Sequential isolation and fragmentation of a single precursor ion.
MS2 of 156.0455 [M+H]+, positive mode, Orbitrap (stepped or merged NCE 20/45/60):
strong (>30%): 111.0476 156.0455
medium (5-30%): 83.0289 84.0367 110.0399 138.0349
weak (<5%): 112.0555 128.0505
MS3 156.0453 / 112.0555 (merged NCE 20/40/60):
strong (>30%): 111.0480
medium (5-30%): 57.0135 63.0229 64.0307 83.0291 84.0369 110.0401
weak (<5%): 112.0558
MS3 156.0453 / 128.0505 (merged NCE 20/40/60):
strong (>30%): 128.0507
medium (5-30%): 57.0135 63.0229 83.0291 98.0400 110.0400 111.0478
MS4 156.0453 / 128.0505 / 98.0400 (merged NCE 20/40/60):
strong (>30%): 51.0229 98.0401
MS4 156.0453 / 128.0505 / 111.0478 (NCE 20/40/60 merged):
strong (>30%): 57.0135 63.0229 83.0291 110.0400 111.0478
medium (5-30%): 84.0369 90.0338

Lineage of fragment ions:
C7H7FNO2+, minus CO2 gives C6H7FN+
C7H7FNO2+, minus CO gives C6H7FNO+, minus CH2O gives C5H5FN+
C7H7FNO2+, minus CO gives C6H7FNO+, minus HO gives C6H6FN+
Question: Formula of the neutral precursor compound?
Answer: C7H6FNO2
Question: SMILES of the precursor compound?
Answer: O=C(O)Cc1cncc(F)c1
